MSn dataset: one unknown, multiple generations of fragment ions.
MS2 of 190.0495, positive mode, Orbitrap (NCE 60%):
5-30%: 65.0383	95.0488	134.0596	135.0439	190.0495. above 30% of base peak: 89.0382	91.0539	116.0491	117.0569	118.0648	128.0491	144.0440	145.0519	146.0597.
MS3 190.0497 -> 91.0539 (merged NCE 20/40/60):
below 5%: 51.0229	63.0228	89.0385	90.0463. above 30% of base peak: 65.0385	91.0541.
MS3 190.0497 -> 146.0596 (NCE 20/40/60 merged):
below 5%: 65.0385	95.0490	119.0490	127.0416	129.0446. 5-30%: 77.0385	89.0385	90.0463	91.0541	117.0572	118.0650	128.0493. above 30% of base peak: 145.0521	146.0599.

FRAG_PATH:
C10H8NO3+ -(CO2)-> C9H8NO+
adduct	[M+H]+
formula	C10H7NO3
name	3-(1,3-oxazol-5-yl)benzoic Acid
smiles	O=C(O)c1cccc(-c2cnco2)c1
